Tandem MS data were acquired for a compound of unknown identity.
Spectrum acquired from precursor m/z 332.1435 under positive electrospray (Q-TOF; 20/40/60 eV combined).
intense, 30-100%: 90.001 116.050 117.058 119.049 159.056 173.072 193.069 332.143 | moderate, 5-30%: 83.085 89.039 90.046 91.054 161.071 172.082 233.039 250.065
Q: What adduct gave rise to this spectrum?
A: [M+H]+
Q: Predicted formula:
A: C17H21N3O2S
Q: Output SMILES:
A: c1(C)ccccc1-c1nnc(SCC(=O)NC2CCCCC2)o1
